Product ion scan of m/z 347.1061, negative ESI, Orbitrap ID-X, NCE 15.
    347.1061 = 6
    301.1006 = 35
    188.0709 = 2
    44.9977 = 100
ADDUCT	[M+HCOO]-
CANDIDATE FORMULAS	C16H18N2O2S (-3.3 ppm), C16H15FN2O3 (+4.1 ppm), C9H23N2O5PS (+4.5 ppm), C14H17F3N2S (+4.8 ppm), C16H15F5 (-4.9 ppm); 25 CHNOPSFCl formulas within 5 ppm
FORMULA	C16H18N2O2S
FRAGMENTS	301.1006 C16H17N2O2S-
NEUTRAL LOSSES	CH2O2 (formic acid from the adduct) to 301.1006
RDBE	9
SMILES	O=C(NCc1cccs1)NCC1(O)CCc2ccccc21
